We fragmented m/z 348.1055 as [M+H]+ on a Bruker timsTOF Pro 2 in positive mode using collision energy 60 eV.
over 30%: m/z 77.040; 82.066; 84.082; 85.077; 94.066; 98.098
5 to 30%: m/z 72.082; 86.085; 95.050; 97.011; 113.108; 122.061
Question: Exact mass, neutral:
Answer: 347.0973
Question: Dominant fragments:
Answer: 94.066 C6H8N+; 84.082 C5H10N+; 77.040 C6H5+
Question: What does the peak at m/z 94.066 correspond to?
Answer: C6H8N+
Question: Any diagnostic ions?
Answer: 77.040 = phenyl
Question: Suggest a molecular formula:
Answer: C13H21N3O4S2
Question: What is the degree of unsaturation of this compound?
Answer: 5
Question: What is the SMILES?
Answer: c1(S(=O)(=O)N2CCC(N(C)C)C2)ccccc1S(=O)(=O)NC
